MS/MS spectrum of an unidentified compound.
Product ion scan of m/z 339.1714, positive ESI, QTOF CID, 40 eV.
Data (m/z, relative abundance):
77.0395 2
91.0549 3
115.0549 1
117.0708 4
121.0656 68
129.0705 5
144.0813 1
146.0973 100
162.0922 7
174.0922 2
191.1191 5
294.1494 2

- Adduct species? [M+H]+
- What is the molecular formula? C20H22N2O3
- Structure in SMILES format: Cc1cc(O)ccc1CC(=O)N1CCC(C(N)=O)(c2ccccc2)C1
- What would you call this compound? 1-[2-(4-hydroxy-2-methylphenyl)acetyl]-3-phenylpyrrolidine-3-carboxamide
